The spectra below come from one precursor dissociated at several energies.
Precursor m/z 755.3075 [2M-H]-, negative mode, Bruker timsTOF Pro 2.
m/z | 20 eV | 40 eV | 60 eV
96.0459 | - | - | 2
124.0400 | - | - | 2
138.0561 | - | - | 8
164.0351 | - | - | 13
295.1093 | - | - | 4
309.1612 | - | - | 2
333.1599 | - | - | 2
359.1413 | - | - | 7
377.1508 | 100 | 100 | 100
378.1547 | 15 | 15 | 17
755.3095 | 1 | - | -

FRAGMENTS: 377.1508 C22H21N2O4-, 164.0351 C8H6NO3-
FORMULA: C22H22N2O4
SMILES: COc1ccc(-c2ccc(CNC(=O)Cn3c(C)cc(O)cc3=O)cc2)cc1
